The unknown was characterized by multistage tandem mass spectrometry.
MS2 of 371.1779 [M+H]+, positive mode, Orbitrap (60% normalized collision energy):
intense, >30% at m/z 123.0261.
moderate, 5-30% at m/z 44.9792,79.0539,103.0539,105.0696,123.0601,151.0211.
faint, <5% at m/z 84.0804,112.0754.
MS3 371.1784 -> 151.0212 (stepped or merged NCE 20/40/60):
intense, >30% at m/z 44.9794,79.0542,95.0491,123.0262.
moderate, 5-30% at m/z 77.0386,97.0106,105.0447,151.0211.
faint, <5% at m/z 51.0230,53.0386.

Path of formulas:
C21H27N2O2S+ -(C13H20N2O)-> C8H7OS+
{"formula": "C21H26N2O2S", "smiles": "c1(C(=O)NCC(c2cccc(C)c2)N2CCOCC2)sccc1C1CC1"}
